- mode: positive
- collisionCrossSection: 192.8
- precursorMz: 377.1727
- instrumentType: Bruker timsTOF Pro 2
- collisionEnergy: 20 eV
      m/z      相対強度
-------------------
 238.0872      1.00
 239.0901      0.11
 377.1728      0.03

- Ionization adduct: [M+H]+
- Possible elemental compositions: C20H20N6O2 (+1.7 ppm), C9H26ClFN10OS (-8.0 ppm), C12H27F3N6S2 (-9.7 ppm); 96 CHNOPSFCl formulas within 10 ppm
- Anyone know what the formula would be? C20H20N6O2
- Write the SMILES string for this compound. Cc1ccc(C(=O)NCc2nnnn2C2CC2)cc1NC(=O)c1ccccc1
